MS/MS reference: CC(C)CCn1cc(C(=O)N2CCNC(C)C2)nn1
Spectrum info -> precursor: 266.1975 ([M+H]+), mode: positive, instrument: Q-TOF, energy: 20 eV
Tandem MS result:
[82.065,4] | [84.081,4] | [99.091,12] | [106.065,2] | [122.060,3] | [122.096,4] | [123.092,5] | [127.087,5] | [138.128,10] | [140.107,100] | [151.087,31] | [152.146,2] | [153.104,7] | [209.141,7] | [238.190,2] | [266.198,33]
